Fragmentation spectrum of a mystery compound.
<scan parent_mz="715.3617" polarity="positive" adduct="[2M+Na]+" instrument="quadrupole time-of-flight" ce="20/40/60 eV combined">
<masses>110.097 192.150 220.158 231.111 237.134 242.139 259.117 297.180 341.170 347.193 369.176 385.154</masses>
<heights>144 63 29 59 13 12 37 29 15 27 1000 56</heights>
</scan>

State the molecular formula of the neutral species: C15H22N8O2. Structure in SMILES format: COC(=O)c1cn(C2CCCN(C(C)c3nnnn3C3CC3)C2)nn1.
